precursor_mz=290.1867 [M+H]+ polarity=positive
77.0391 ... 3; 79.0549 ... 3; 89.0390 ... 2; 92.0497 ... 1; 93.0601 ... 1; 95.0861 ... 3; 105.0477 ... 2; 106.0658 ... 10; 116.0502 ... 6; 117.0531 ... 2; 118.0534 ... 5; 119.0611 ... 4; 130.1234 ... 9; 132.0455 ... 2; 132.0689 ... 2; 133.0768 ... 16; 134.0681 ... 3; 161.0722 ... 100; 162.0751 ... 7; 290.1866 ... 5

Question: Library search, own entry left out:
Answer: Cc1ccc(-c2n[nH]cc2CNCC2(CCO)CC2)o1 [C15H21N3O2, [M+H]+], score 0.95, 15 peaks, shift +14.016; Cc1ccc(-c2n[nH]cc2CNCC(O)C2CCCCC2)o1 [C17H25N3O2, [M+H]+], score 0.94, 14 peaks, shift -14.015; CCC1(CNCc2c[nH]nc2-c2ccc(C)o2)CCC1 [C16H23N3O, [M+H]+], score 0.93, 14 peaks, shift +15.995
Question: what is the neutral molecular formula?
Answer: C16H23N3O2
Question: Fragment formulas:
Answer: 161.0722 C9H9N2O+; 133.0768 C8H9N2+; 130.1234 C7H16NO+; 119.0611 C7H7N2+; 118.0534 C7H6N2+; 79.0549 C6H7+
Question: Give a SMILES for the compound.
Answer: OCC1(CNCc2c[nH]nc2-c2ccc(C)o2)CCCC1
Question: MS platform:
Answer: Bruker timsTOF Pro 2
Question: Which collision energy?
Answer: stepped 20/40/60 eV
Question: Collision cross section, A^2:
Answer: 168.6
